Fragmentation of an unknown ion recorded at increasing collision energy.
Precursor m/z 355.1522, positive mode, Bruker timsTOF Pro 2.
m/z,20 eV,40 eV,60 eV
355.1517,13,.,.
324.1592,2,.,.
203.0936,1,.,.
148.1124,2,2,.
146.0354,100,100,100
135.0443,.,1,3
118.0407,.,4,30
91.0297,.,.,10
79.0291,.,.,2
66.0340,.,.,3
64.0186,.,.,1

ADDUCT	[M+H]+
FORMULA	C17H18N6O3
SMILES	CC1CN(C(=O)c2cnn3cccnc23)CC(c2nc(C3CC3)no2)O1
